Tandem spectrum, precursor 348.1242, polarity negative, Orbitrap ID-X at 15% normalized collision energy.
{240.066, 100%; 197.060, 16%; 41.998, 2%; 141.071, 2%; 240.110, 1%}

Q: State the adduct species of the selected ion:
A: [M-H]-
Q: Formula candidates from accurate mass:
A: C21H19NO4 (+0.2 ppm), C11H17F2N7O4 (+1.3 ppm), C13H23N3O6S (+2.1 ppm), C22H15N5 (-3.6 ppm), C10H22ClF2N5O4 (-3.9 ppm); 34 CHNOPSFCl formulas within 5 ppm
Q: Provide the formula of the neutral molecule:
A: C21H19NO4
Q: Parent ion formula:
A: C21H18NO4-
Q: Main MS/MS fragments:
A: 240.066 C14H10NO3-; 197.060 C13H9O2-
Q: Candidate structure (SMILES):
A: O=C(NC(Cc1ccc2ccccc2c1)C(=O)O)OCc1ccccc1
